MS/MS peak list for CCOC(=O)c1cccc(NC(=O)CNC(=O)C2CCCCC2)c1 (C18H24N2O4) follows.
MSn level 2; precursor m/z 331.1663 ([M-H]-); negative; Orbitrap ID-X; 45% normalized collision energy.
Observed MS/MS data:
strong (>30%): 164.071 [C9H10NO2-] 166.086 [C9H12NO2-] 221.092 [C11H13N2O3-]
medium (5-30%): 135.032 [C7H5NO2-]
weak (<5%): 91.042 [C6H5N-] 138.091 [C8H12NO-] 149.071 [C8H9N2O-]
